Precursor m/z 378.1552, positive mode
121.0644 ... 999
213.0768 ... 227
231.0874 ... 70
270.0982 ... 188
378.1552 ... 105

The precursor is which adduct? [M+H]+. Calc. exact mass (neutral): 377.1488. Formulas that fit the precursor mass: C20H19N5O3 (-2.3 ppm), C20H22ClF2N3 (+2.4 ppm), C18H18F3N5O (+4.2 ppm), C20H24FNO3S (+4.9 ppm); 47 CHNOPSFCl formulas within 5 ppm. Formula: C20H19N5O3. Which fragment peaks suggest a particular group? 121.0644 = methoxybenzyl. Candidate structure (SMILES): COc1ccc(Cn2c(=O)n(C)c(=O)c3c(Nc4ccccc4)[nH]nc32)cc1. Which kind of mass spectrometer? Orbitrap ID-X. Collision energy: 20% (normalized).
